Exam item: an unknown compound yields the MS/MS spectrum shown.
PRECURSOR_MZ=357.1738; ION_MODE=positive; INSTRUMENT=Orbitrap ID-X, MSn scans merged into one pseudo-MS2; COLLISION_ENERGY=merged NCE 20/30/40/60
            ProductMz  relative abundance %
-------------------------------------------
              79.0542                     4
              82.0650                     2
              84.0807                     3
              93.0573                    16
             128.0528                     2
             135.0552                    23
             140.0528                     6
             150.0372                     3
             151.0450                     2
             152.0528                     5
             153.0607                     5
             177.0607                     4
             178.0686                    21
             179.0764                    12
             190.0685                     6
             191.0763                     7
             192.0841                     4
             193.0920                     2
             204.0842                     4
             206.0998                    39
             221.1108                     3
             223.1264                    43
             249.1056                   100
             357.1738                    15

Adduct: [M+H]+
Formula: C19H24N4OS
Smiles: O=C(NCc1ccncc1)N1CCC(c2nc3c(s2)CCCC3)CC1
